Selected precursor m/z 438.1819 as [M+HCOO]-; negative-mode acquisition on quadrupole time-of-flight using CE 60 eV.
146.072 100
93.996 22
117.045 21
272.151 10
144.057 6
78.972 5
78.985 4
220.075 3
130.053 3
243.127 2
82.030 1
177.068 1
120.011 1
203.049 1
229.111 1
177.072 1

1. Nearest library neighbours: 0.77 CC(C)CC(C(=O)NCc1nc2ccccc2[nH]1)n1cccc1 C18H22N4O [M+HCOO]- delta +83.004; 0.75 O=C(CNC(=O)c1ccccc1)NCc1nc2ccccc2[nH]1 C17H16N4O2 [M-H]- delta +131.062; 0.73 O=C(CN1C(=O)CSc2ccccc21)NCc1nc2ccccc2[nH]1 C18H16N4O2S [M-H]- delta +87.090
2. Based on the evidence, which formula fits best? C18H27N5O3S
3. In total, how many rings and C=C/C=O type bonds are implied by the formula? 8
4. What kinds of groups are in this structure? amide, tertiary amine, sulfonamide, benzene ring, piperazine, imidazole
5. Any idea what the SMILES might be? CC(C)n1c(CNC(=O)CN2CCN(S(C)(=O)=O)CC2)nc2ccccc21
6. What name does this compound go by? 2-(4-methanesulfonylpiperazin-1-yl)-N-{[1-(propan-2-yl)-1H-1,3-benzodiazol-2-yl]methyl}acetamide
